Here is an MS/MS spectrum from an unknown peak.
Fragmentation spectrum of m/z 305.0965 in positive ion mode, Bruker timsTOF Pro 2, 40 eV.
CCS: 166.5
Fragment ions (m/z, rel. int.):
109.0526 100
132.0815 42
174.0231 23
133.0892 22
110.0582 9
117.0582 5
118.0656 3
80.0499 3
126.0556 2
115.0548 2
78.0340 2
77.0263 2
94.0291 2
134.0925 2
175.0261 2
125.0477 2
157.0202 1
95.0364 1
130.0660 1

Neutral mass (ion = [M+H]+): 305.0965 - 1.0073 = 304.0892 Da.
62 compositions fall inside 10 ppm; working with C15H16N2O3S (+3.5 ppm; RDBE 9).
My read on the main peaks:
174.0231 C6H8NO3S+, loss of C9H9N
133.0892 C9H11N+, loss of C6H6NO3S
132.0815 C9H10N+, loss of C6H7NO3S
117.0582 C8H7N+, loss of C7H10NO3S
109.0526 C6H7NO+, loss of C9H10NO2S
Confirmed: C1Cc2ccccc2N(S(=O)(=O)c2ccc(OC)nc2)C1 (C15H16N2O3S).
